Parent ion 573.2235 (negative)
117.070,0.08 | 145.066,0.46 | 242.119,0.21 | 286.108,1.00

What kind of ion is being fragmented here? [2M-H]-. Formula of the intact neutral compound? C16H17NO4. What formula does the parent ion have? C32H33N2O8-. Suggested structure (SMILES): Cc1c(C(=O)N2CCC(C(=O)O)C2)oc2c(C)cccc12. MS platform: Bruker timsTOF Pro 2. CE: stepped 20/40/60 eV. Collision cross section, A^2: 274.4.
